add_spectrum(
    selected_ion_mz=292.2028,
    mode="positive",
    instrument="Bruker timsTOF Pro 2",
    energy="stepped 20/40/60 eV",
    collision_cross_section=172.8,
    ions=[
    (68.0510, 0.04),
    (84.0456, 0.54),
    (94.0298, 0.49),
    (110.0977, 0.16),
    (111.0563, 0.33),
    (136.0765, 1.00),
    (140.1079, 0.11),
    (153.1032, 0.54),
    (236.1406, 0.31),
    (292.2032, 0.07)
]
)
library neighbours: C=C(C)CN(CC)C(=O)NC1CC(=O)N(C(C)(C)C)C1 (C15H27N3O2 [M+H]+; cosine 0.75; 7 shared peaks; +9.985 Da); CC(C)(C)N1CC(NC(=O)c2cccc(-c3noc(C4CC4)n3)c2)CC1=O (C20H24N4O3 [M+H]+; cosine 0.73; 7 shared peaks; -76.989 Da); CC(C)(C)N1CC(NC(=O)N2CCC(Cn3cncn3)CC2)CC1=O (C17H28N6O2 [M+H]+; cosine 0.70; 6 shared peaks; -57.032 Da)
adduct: [M+H]+
neutral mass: 291.1947
formula: C16H25N3O2
rdbe: 6
smiles: CC(C)n1cccc1C(=O)NC1CC(=O)N(C(C)(C)C)C1
